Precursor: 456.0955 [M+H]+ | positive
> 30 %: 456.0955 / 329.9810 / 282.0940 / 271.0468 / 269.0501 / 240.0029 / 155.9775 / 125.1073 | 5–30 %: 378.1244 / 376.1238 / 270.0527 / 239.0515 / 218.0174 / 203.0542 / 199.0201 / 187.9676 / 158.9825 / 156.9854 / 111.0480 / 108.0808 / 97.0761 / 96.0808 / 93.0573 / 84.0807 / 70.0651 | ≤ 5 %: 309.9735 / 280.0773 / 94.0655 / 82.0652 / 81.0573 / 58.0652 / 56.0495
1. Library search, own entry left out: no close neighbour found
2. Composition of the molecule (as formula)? C20H20ClF2N3O3S
3. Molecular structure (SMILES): O=C(c1cc(S(=O)(=O)Nc2ccccc2F)c(F)cc1Cl)N1CCN2CCCC2C1
4. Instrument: Orbitrap ID-X
5. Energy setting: merged NCE 20/45/60
